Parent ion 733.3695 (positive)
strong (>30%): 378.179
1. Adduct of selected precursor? [2M+Na]+
2. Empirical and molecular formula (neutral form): C20H25N3O3
3. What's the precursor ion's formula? C40H50N6NaO6+
4. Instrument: Bruker timsTOF Pro 2
5. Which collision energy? stepped 20/40/60 eV
6. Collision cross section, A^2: 270.7
